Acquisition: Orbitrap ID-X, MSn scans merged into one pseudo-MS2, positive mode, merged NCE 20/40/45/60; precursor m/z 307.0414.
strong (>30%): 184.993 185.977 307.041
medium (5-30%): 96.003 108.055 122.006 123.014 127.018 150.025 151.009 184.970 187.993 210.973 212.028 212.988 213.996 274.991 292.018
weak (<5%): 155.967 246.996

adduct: [M+H]+
candidate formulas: C13H11ClN4OS (-0.3 ppm), C8H16FO7PS (+0.9 ppm), C13H10F4O2S (+1.2 ppm), C10H6N6O6 (-2.5 ppm); 42 CHNOPSFCl formulas within 5 ppm
formula: C13H11ClN4OS
fragments: 274.991 C12H6ClN3OS+, 212.988 C8H6ClN2OS+, 185.977 C7H5ClNOS+, 184.993 C7H6ClN2S+, 150.025 C7H6N2S+
groups: methoxy; benzene ring; thiazole; pyrimidine; aryl chloride
smiles: COc1ccc(Cl)c2sc(NCc3ncccn3)nc12
